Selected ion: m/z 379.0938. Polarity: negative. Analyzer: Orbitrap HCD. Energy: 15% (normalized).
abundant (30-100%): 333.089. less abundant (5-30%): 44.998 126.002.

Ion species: [M+HCOO]-. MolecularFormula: C14H17F3N2O2S. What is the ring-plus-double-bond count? 6. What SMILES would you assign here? NC(=O)c1ccc(C(=O)NCC2CCC(C(F)(F)F)CC2)s1.
